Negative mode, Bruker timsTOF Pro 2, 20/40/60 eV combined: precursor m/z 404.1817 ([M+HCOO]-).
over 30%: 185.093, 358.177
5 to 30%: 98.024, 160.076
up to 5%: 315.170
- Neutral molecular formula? C19H25N3O4
- Assigned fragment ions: 358.177 C19H24N3O4-; 315.170 C18H23N2O3-; 185.093 C8H13N2O3-; 160.076 C10H10NO-; 98.024 C4H4NO2-
- What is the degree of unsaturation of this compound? 9
- Proposed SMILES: N1(C(=O)C2CC(=O)N(CCOC)C2)CC(C(N)=O)C(c2ccccc2)C1
